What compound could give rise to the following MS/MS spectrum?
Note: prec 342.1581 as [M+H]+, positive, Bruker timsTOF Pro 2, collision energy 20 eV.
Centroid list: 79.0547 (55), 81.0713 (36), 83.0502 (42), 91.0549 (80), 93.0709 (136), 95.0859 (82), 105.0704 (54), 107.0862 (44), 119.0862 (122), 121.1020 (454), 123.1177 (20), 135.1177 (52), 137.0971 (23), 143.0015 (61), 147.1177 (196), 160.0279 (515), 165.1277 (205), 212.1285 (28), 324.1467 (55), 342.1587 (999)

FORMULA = C16H24ClN3O3
SMILES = Cn1ncc(Cl)c1C(=O)NC(C1CCOCC1)C1(CO)CCC1
